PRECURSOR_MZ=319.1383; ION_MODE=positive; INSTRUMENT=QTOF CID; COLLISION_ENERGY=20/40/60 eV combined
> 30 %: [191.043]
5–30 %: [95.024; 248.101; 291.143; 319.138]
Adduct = [M+H]+
Formula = C13H17F3N4O2
Smiles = FC(F)(F)CCn1cc(C(=O)N2CCCNC(=O)C2C)cn1
